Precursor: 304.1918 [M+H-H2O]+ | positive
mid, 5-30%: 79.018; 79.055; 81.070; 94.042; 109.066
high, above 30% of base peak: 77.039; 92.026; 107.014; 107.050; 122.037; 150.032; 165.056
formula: C18H27NO4
fragments: 165.056 C9H9O3+, 122.037 C7H6O2+, 77.039 C6H5+
diagnostic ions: 77.039 = phenyl
rdbe: 6
smiles: COc1ccc(OC)c(C(=O)NCC(C)(O)C2CCCCC2)c1
instrument: Bruker timsTOF Pro 2
collision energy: 60 eV
ccs: 176.5
